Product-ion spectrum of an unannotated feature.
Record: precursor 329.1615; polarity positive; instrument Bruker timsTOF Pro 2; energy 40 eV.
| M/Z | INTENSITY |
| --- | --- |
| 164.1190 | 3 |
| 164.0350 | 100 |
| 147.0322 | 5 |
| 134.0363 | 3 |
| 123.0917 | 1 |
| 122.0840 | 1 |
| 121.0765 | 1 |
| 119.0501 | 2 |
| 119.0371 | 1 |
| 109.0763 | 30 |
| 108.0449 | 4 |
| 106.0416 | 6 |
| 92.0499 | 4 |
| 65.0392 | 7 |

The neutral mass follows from [M+H]+ as 329.1615 - 1.0073 = 328.1542 Da.
43 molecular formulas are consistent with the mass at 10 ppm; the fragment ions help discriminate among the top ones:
C10H20N10OS 0.0 ppm, 100%
C14H21FN4O4 -1.4 ppm, 100%
C17H20N4O3 +2.1 ppm, 100%
C15H25N2O4P -3.0 ppm, 100%
C12H21ClN8O +4.7 ppm, 100%
Parsimony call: C17H20N4O3 (+2.1 ppm, RDBE 10) beats C10H20N10OS, which covers the fragments equally but needs more heteroatom kinds.
Interpretation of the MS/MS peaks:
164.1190 C9H14N3+, loss of C8H7NO3
164.0350 C8H6NO3+, loss of C9H15N3
109.0763 C6H9N2+, loss of C11H12N2O3
108.0449 C6H6NO+, loss of C11H15N3O2
92.0499 C6H6N+, loss of C11H15N3O3
65.0392 C5H5+, loss of C12H16N4O3
For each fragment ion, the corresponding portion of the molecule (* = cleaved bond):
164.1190 *N1CCC(c2ccnn2C)CC1
164.0350 *C(=O)c1cccc(C)c1[N+](=O)[O-]
108.0449 *C(=O)N1CCC(*)CC1
This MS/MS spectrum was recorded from Cc1cccc(C(=O)N2CCC(c3ccnn3C)CC2)c1[N+](=O)[O-], which has the formula C17H20N4O3.
